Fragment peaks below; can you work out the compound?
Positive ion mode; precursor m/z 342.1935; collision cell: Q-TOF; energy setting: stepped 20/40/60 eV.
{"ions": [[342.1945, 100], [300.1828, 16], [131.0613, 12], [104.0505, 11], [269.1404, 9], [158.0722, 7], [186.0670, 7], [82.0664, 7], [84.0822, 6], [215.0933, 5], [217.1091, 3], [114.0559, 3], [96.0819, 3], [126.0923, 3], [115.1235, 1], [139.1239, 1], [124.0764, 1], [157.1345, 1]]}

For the [M+H]+ case the neutral comes to 342.1935 - 1.0073 = 341.1862 Da.
The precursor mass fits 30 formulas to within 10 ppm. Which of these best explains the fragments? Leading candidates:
C15H24FN5O3 -0.3 ppm, 67%
C16H28N3O3P -1.8 ppm, 80%
C18H23N5O2 +3.1 ppm, 100%
C17H27NO6 +7.0 ppm, 69%
Selected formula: C18H23N5O2 (error +3.1 ppm, RDBE 10).
MS2 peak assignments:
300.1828 C16H22N5O+, loss of ketene (C2H2O)
269.1404 C15H17N4O+, loss of C3H7NO
186.0670 C10H8N3O+, loss of C8H16N2O
158.0722 C9H8N3+, loss of C9H16N2O2
104.0505 C7H6N+, loss of C11H18N4O2
This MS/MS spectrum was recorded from CC(=O)N(C)C1CCN(C(=O)Cn2cnc(-c3ccccc3)n2)CC1, which has the formula C18H23N5O2.
